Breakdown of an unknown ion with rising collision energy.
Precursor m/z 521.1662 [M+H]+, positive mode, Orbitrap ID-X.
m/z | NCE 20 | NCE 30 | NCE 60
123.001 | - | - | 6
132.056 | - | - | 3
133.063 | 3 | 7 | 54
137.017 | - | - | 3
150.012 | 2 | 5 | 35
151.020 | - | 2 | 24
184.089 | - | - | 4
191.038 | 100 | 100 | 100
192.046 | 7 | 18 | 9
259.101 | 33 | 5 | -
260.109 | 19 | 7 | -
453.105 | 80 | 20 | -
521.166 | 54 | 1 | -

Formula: C27H28N4O3S2
Smiles: Cc1cc(OCc2nnc(SC3CCCC3)n2-c2cccnc2)ccc1-c1ccc(S(C)(=O)=O)cc1
